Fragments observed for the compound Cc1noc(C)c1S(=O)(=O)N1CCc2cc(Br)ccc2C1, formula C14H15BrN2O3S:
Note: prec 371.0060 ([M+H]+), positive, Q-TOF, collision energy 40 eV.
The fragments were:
>30% | 209.993 [C9H9BrN+]
5-30% | 162.024, 183.984, 212.004
